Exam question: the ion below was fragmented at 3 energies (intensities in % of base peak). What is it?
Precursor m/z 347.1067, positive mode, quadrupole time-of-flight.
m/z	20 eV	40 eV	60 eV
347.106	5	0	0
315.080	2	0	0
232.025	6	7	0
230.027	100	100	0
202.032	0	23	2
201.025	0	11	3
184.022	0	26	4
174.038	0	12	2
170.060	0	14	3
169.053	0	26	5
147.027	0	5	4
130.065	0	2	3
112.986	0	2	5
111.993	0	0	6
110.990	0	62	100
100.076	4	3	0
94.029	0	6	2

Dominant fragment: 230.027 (C12H8NO2S+) at low energy, 110.990 (C5H3OS+) at high energy.
Ion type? [M+H]+
What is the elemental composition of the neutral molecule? C17H18N2O4S
Deduced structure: COC(=O)CCCNC(=O)c1cccc(NC(=O)c2cccs2)c1
